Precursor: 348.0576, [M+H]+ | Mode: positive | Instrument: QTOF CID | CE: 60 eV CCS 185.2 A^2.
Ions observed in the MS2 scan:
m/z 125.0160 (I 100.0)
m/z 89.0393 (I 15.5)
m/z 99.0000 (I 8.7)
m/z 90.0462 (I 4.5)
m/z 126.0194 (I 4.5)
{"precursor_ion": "C16H15ClN3O2S+", "fragments": "125.0160 C7H6Cl+, 89.0393 C7H5+", "formula": "C16H14ClN3O2S", "smiles": "c1cc(S(C)(=O)=O)cc2c(NCc3ccc(Cl)cc3)ncnc12"}
